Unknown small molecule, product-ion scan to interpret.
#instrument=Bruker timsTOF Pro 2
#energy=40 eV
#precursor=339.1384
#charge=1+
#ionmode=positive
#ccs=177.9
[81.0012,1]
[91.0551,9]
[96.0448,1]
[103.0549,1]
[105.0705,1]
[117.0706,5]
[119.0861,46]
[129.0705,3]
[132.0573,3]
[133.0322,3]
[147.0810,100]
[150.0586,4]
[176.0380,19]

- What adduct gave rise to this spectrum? [M+H]+
- Elemental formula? C16H22N2O4S
- Substructure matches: urea; benzene ring; pyrrolidine
- Structure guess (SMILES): Cc1cccc2c1OCCC2NC(=O)N1CCC(S(C)(=O)=O)C1
